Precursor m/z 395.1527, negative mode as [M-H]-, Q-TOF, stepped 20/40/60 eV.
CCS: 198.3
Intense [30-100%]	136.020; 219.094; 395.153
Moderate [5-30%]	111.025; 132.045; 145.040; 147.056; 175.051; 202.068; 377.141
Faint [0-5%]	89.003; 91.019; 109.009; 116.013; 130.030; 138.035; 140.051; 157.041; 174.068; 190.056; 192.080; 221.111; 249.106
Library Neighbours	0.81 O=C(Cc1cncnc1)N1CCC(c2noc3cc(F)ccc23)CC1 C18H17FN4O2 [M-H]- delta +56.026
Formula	C21H21FN4O3
Smiles	o1nc(C2CCN(C(=O)CNc3ccccc3C(N)=O)CC2)c2ccc(F)cc12
